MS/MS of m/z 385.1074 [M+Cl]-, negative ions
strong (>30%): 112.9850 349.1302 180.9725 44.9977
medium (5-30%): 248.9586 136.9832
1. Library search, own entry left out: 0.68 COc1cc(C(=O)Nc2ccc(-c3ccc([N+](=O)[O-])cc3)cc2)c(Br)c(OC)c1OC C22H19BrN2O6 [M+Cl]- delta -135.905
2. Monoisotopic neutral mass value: 350.1379
3. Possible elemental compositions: C19H18N4O3 (+0.3 ppm), C13H19N8O2P (+3.3 ppm), C16H25ClF2N2S (-4.3 ppm), C17H23N2O4P (-4.4 ppm); 37 CHNOPSFCl formulas within 5 ppm
4. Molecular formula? C19H18N4O3
5. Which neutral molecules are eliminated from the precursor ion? ClH (hydrogen chloride) to 349.1302
6. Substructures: amide; benzene ring; pyridine
7. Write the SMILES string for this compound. Cc1noc(C)c1CC(=O)Nc1cccc(C(=O)Nc2ccccn2)c1
8. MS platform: Orbitrap ID-X
9. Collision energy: NCE 15/20/60 merged
